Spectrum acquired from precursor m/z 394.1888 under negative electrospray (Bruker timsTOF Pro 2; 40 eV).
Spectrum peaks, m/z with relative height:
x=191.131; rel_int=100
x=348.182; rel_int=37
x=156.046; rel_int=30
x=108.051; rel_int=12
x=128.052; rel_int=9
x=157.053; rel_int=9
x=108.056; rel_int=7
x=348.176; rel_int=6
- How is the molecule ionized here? [M+HCOO]-
- Monoisotopic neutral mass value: 349.1903
- Formula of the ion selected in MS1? C21H24N5O3-
- What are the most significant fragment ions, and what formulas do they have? 191.131 C10H15N4-, 156.046 C10H6NO-, 128.052 C9H6N-
- Label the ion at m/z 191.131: C10H15N4-
- Which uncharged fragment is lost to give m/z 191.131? C11H9NO3
- Formula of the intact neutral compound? C20H23N5O
- What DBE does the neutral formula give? 12
- Identify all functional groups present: amide, aniline nitrogen, benzene ring, indole, piperidine
- Top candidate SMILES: Cc1ccc(NC2CCN(C(=O)Cc3c[nH]c4ccccc34)CC2)nn1
